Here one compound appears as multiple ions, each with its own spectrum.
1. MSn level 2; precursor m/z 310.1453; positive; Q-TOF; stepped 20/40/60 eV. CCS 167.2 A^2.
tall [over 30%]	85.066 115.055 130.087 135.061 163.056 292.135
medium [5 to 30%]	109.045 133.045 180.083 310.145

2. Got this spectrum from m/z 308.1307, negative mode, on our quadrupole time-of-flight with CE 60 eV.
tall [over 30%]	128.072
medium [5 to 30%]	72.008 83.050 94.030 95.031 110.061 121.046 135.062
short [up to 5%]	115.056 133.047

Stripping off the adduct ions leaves 309.1380 from 310.1453 as [M+H]+; 309.1380 from 308.1307 as [M-H]-.
Identify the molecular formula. C16H20FNO4. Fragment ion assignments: from the [M-H]- precursor, 135.062 C9H8F-, 128.072 C6H10NO2-, 121.046 C8H6F-, 110.061 C6H8NO-, 83.050 C5H7O-. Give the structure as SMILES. O=C(O)C(CNC(=O)C1CCCCO1)Cc1cccc(F)c1.
